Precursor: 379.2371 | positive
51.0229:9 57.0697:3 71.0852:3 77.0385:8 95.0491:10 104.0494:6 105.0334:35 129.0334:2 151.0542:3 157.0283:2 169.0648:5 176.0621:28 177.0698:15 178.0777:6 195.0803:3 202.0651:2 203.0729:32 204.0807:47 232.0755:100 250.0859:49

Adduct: [M+NH4]+
Candidate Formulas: C24H27NO2 (-2.5 ppm), C18H32ClNO4 (+3.6 ppm), C17H27N7S (-4.4 ppm); 17 CHNOPSFCl formulas within 5 ppm
Formula: C24H27NO2
Diagnostic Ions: 77.0385 = phenyl; 57.0697 = butyl cation
Class: Diphenylmethanes
Groups: ester, nitrile, benzene ring
Smiles: CCCCC(CC)COC(=O)C(C#N)=C(c1ccccc1)c1ccccc1
Name: Octocrylene
Instrument: Orbitrap ID-X, MSn scans merged into one pseudo-MS2
Collision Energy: NCE 15/20/40/60 merged
